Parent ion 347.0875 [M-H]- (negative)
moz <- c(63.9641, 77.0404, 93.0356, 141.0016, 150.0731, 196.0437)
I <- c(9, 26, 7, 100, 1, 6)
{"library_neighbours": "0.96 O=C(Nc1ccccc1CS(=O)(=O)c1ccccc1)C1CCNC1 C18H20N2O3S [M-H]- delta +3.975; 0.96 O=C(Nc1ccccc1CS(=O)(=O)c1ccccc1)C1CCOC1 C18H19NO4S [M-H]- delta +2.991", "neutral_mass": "348.0944", "formula": "C17H17FN2O3S", "fragments": "196.0437 C9H10NO2S-; 141.0016 C6H5O2S-; 63.9641 O2S-", "rdbe": "10", "smiles": "C=CCN(CC(=O)Nc1cccc(F)c1)S(=O)(=O)c1ccccc1", "instrument": "Bruker timsTOF Pro 2", "collision_energy": "40 eV", "ccs": "174.7"}
